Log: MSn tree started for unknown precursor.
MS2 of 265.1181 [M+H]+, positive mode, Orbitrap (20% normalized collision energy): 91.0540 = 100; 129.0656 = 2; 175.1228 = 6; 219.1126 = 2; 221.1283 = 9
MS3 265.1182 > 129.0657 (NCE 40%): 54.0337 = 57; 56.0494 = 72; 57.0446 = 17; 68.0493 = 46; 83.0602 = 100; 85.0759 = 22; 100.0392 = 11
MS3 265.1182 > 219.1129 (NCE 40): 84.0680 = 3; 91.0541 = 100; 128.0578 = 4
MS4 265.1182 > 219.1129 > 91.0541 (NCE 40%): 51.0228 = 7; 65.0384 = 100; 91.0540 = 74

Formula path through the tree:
C13H17N2O4+ -(C8H8O2)-> C5H9N2O2+
C13H17N2O4+ -(CH2O2)-> C12H15N2O2+ -(C5H8N2O2)-> C7H7+
{"formula": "C13H16N2O4", "smiles": "O=C(O)C1CN(C(=O)OCc2ccccc2)CCN1"}
